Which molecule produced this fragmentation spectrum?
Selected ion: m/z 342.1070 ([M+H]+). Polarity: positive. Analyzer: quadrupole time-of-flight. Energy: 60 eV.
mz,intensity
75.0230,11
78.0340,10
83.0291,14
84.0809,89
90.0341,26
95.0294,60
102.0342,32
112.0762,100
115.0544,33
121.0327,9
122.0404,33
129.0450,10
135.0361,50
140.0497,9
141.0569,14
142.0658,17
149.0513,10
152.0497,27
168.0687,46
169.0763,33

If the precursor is [M+H]+, then M = 342.1070 - 1.0073 = 341.0997 Da.
10 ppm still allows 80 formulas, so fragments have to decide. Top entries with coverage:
C18H16FN3OS -0.3 ppm, 100%
C10H12FN9O4 +0.3 ppm, 100%
C15H14F3N3O3 +2.9 ppm, 100%
C11H13F2N9S +4.3 ppm, 100%
C13H11F4N7 -4.3 ppm, 100%
The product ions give C15H14F3N3O3 and C13H11F4N7 the same support; formula: C15H14F3N3O3 (+2.9 ppm, RDBE 9).
Explained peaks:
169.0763 C11H9N2+, loss of C4H6F3NO3
168.0687 C11H8N2+, loss of C4H7F3NO3
129.0450 C8H5N2+, loss of C7H10F3NO3
112.0762 C6H10NO+, loss of C9H5F3N2O2
84.0809 C5H10N+, loss of C10H5F3N2O3
78.0340 C5H4N+, loss of C10H11F3N2O3
75.0230 C6H3+, loss of C9H12F3N3O3
The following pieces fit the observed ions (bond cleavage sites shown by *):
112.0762 *C1(C(=O)NC)CCC1
75.0230 *c1ccccc1*
Note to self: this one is CNC(=O)C1(c2nc(-c3ccccc3OC(F)(F)F)no2)CCC1, C15H14F3N3O3.
